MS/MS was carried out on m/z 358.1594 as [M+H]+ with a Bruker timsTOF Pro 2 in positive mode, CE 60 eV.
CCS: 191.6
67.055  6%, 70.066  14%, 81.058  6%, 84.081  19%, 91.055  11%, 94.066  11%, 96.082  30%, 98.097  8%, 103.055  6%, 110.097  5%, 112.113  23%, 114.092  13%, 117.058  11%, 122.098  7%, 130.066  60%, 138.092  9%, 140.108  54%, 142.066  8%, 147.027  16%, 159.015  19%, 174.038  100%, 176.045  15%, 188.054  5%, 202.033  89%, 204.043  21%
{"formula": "C19H23N3O2S", "diagnostic_ions": "70.066 = pyrrolinium (proline/pyrrolidine immonium)", "smiles": "Cc1ccc(-c2nc(C(=O)NCC3CN4CCCC4CO3)cs2)cc1"}
